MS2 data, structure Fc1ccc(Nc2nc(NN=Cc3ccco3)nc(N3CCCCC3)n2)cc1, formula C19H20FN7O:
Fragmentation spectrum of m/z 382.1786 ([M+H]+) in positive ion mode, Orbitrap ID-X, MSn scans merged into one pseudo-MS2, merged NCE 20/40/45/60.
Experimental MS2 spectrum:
56.0495 183 C3H6N+
75.0229 318 C6H3+
111.0917 203
113.0398 173
123.0353 235
137.0510 724
162.0463 509
177.0573 182
179.0729 893
217.0886 341
245.1198 278
259.1101 885 C12H12FN6+
287.1417 566 C14H16FN6+
289.1573 999 C14H18FN6+
314.1525 442 C15H17FN7+
382.1790 635 C19H21FN7O+
